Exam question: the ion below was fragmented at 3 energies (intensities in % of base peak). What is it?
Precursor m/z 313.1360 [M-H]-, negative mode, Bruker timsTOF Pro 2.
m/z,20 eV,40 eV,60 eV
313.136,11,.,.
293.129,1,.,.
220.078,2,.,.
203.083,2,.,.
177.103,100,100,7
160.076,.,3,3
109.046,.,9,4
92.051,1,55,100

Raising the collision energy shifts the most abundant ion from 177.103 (C10H13N2O-) to 92.051 (C6H6N-).
{"fragments": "177.103 C10H13N2O-, 92.051 C6H6N-", "formula": "C18H19FN2O2", "name": "2-[2-(2-fluorophenyl)acetamido]-2-methyl-N-phenylpropanamide", "smiles": "CC(C)(NC(=O)Cc1ccccc1F)C(=O)Nc1ccccc1"}
